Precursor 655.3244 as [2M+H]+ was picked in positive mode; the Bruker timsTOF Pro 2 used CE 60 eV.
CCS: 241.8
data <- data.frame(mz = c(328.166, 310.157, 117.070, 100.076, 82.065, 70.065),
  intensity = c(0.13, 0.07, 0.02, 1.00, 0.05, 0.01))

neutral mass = 327.1583
formula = C18H21N3O3
fragments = 328.166 C18H22N3O3+; 310.157 C18H20N3O2+; 100.076 C5H10NO+
smiles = O=C(NC1Cc2ccccc2C1)c1coc(CN2CCC(O)C2)n1
